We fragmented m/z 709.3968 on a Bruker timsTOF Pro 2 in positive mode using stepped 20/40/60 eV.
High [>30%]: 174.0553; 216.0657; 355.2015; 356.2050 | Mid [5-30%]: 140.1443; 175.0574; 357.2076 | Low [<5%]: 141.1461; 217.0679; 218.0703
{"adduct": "[2M+H]+", "formula": "C21H26N2O3", "smiles": "Cc1ccc2c(c1)C(=O)N(CCC(=O)N1CCCC3CCCCC31)C2=O"}
